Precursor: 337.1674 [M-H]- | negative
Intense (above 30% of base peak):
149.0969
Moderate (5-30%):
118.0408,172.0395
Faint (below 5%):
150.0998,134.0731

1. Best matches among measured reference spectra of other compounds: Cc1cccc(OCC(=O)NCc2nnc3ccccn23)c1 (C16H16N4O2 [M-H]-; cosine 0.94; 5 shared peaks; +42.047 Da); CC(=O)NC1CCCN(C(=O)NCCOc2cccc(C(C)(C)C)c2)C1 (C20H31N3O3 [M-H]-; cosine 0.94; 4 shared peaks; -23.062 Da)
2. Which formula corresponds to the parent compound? C19H22N4O2
3. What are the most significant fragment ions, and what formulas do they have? 149.0969 C10H13O-; 134.0731 C7H8N3-; 118.0408 C6H4N3-
4. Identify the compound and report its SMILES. Cc1ccc(C(C)C)cc1OCC(=O)NCc1nnc2ccccn12
5. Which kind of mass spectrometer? Bruker timsTOF Pro 2
6. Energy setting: 40 eV
7. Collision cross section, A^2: 180.0
